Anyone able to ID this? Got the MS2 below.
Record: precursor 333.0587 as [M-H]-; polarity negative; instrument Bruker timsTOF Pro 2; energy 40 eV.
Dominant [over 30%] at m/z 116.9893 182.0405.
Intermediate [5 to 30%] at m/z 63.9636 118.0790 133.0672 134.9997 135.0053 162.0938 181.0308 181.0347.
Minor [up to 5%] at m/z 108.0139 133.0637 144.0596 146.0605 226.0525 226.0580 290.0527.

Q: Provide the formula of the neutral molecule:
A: C12H18N2O5S2
Q: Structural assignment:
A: CC(C(N)=O)S(=O)(=O)Cc1cccc(S(=O)(=O)N(C)C)c1
